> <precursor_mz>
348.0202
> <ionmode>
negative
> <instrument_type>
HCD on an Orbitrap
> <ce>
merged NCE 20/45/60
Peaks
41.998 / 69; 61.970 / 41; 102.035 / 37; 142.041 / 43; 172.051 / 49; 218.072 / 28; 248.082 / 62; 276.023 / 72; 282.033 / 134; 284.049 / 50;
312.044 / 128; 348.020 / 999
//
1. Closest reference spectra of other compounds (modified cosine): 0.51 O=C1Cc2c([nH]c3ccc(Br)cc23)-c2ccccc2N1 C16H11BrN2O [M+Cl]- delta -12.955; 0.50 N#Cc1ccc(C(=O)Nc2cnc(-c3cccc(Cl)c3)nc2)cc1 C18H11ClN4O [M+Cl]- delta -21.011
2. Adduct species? [M-H]-
3. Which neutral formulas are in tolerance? C16H7N5O3S (+1.5 ppm), C14H9F2N5S2 (+2.1 ppm), C9H17Cl2N3O5S (+2.5 ppm), C15H12ClN3O3S (-3.8 ppm), C8H11F4N5O2S2 (-4.4 ppm); 55 CHNOPSFCl formulas within 5 ppm
4. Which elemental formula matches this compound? C15H12ClN3O3S
5. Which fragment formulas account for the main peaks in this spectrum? 312.044 C15H10N3O3S-; 284.049 C14H10N3O2S-; 282.033 C14H8N3O2S-; 248.082 C15H10N3O-; 41.998 CNO-
6. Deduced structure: c1cccc2c1C(Nc1cccc(NC(=O)CCl)c1)=NS2(=O)=O
